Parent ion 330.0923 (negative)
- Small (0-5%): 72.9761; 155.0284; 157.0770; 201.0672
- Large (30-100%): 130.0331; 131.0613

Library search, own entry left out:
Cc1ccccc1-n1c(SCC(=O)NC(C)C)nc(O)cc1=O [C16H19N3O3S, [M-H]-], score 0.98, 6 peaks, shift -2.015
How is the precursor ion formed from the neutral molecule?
[M-H]-
exact_mass_neutral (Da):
331.0991
Predicted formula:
C16H17N3O3S
Structure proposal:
C=CCNC(=O)CSc1nc(O)cc(=O)n1-c1ccccc1C
MS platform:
Bruker timsTOF Pro 2
Energy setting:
40 eV
Collision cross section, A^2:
177.1
